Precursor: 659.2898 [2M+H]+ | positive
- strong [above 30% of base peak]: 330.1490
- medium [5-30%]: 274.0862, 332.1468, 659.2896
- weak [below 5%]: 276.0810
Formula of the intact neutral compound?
C14H23N3O4S
Instrument:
Bruker timsTOF Pro 2
Energy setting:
20 eV
Collision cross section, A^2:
241.3
